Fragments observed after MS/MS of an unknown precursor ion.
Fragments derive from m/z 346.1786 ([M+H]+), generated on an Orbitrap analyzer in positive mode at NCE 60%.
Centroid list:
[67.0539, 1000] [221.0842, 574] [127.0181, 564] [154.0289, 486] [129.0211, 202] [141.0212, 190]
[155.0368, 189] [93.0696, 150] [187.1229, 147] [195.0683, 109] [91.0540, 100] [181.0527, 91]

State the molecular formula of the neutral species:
C18H24ClN5
Propose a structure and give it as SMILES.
CC(C)(C)c1cn(C2CC3CCC(C2)N3c2ccncc2Cl)nn1
